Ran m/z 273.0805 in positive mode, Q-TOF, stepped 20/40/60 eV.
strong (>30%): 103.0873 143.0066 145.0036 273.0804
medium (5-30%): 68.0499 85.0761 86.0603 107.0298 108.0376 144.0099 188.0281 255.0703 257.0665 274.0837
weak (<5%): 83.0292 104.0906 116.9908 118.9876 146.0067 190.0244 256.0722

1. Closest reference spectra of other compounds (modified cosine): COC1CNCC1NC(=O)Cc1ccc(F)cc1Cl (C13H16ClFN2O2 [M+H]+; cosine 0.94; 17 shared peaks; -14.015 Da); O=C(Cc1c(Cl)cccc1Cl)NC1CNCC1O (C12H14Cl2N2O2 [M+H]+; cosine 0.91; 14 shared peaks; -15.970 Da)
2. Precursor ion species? [M+H]+
3. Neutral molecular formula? C12H14ClFN2O2
4. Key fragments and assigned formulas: 255.0703 C12H13ClFN2O+; 143.0066 C7H5ClF+; 107.0298 C7H4F+; 103.0873 C4H11N2O+; 68.0499 C4H6N+
5. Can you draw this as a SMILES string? C1NCC(NC(=O)Cc2c(F)cccc2Cl)C1O
